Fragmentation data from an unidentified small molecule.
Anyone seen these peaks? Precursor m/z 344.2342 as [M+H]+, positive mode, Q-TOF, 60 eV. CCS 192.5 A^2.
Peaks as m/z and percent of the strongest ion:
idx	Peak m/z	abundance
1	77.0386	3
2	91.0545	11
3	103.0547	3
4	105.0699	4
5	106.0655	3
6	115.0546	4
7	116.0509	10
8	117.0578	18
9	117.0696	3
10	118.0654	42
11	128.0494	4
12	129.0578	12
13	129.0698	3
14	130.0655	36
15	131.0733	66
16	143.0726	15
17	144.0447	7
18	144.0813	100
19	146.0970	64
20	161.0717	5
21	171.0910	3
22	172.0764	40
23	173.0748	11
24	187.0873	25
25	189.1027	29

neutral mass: 343.2260
precursor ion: C20H30N3O2+
fragments: 189.1027 C11H13N2O+; 187.0873 C11H11N2O+; 172.0764 C11H10NO+; 146.0970 C10H12N+; 144.0813 C10H10N+; 131.0733 C9H9N+; 130.0655 C9H8N+; 118.0654 C8H8N+
diagnostic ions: 91.0545 = benzyl/tropylium
formula: C20H29N3O2
rdbe: 8
groups: amide; aniline nitrogen; benzene ring
smiles: CC1CCC(N(C)C(=O)CN2CCCc3c(C(N)=O)cccc32)CC1
